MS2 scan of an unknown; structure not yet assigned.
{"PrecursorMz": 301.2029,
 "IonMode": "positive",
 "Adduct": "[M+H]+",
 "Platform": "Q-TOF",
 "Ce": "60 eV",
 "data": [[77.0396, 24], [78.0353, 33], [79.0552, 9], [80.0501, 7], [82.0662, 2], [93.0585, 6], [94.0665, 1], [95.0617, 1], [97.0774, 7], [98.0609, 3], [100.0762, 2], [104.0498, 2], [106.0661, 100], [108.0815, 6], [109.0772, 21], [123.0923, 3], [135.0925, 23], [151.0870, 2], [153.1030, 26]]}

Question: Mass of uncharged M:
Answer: 300.1950
Question: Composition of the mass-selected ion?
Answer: C17H25N4O+
Question: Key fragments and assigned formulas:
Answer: 153.1030 C8H13N2O+; 135.0925 C8H11N2+; 109.0772 C6H9N2+; 106.0661 C7H8N+; 97.0774 C5H9N2+; 80.0501 C5H6N+; 78.0353 C5H4N+; 77.0396 C6H5+
Question: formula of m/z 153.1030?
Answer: C8H13N2O+
Question: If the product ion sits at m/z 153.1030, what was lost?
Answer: C9H12N2
Question: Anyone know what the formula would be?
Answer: C17H24N4O
Question: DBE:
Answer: 8
Question: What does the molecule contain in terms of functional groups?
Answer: tertiary amine, pyridine, morpholine, pyrazole
Question: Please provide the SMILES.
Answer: Cc1cc(C)n(CC2CN(C(C)c3cccnc3)CCO2)n1
